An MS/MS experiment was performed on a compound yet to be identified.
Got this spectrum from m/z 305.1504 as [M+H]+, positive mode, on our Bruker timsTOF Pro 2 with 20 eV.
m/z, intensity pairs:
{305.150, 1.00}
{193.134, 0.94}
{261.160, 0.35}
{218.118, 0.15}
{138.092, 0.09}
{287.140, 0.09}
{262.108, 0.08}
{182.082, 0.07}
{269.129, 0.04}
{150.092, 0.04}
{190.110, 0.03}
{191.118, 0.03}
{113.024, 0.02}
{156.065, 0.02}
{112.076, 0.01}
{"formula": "C16H20N2O4", "smiles": "COc1ccccc1N1CCN(C(=O)C2(C(=O)O)CC2)CC1"}
